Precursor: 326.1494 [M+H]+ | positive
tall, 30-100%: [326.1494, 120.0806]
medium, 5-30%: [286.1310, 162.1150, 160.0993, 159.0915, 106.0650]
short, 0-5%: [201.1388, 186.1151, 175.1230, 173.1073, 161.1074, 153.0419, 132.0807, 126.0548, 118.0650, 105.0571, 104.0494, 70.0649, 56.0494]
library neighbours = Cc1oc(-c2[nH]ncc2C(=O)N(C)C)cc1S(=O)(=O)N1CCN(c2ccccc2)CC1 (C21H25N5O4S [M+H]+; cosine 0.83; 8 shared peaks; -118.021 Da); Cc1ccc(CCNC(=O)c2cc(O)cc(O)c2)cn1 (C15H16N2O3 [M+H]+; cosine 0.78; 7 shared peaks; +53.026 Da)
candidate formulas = C16H21F2N3S (-0.9 ppm), C18H19N3O3 (-1.6 ppm), C13H19F4N3O2 (+2.4 ppm), C12H25Cl2N5O (-4.6 ppm); 19 CHNOPSFCl formulas within 5 ppm
formula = C18H19N3O3
fragments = 286.1310 C16H18N2O3+, 162.1150 C10H14N2+, 160.0993 C10H12N2+, 159.0915 C10H11N2+, 132.0807 C9H10N+, 120.0806 C8H10N+, 106.0650 C7H8N+, 70.0649 C4H8N+
smiles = C1CN(Cc2cc(=O)c(OCC#N)co2)CCN1c1ccccc1
instrument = Orbitrap ID-X
collision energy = NCE 15/20/30/60 merged
